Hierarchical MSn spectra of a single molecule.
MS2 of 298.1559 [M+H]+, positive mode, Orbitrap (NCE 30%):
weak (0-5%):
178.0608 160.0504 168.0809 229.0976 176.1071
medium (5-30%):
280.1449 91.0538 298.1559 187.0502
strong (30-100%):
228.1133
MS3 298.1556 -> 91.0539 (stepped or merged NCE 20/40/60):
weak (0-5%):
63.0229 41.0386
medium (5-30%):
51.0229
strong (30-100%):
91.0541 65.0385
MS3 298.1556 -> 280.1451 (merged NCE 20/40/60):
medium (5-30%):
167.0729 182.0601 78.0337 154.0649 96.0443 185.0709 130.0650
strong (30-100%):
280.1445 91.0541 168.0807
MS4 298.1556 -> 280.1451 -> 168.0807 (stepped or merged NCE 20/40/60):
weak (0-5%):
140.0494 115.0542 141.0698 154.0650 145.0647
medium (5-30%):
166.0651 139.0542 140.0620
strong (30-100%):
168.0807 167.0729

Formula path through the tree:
C17H20N3O2+ -(C10H13N3O2)-> C7H7+
C17H20N3O2+ -(H2O)-> C17H18N3O+
1. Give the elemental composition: C17H19N3O2
2. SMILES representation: CC(C)C(=O)Nc1cc(C(=O)NCc2ccccc2)ccn1
